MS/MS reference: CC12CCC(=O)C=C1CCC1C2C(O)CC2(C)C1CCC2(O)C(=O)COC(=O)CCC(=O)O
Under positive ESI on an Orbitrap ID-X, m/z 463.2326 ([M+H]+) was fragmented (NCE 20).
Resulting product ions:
strong (>30%): 267.1752 [C19H23O+] 291.1761 [C21H23O+] 309.1869 [C21H25O2+] 327.1974 [C21H27O3+]
medium (5-30%): 101.0237 [C4H5O3+] 121.0650 [C8H9O+] 241.1596 [C17H21O+] 269.1918 [C19H25O+] 281.1911 [C20H25O+] 285.1857 [C19H25O2+] 297.1877 [C20H25O2+] 345.2081 [C21H29O4+]
